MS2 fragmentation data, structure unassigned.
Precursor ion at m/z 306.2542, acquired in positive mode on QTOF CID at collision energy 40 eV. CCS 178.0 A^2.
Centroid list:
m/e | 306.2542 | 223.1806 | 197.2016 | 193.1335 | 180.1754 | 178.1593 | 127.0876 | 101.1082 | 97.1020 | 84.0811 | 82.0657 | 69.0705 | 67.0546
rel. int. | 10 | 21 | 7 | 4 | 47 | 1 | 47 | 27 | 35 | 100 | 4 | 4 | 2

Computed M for [M+H]+: 306.2542 - 1.0073 = 305.2469
10 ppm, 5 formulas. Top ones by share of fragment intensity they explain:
C18H31N3O +0.7 ppm, 100%
C15H32FN3O2 -3.1 ppm, 58%
C16H36NO2P -4.7 ppm, 54%
C17H36ClNO -5.3 ppm, 0%
C11H28FN9 +5.7 ppm, 66%
m/z 180.1754 fits C18H31N3O (as C12H22N+) and rules out C11H28FN9.
With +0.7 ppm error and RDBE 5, C18H31N3O fits the fragments better than the alternatives.
Diagnostic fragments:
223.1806 C13H23N2O+, loss of C5H9N
197.2016 C12H25N2+, loss of C6H7NO
180.1754 C12H22N+, loss of C6H10N2O
127.0876 C6H11N2O+, loss of C12H21N
101.1082 C5H13N2+, loss of C13H19NO
97.1020 C7H13+, loss of C11H19N3O
84.0811 C5H10N+, loss of C13H22N2O; tetrahydropyridinium (piperidine type)
Match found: C18H31N3O / CC1CCC(N2CCC(NC(=O)NC3CC=CC3)CC2)CC1
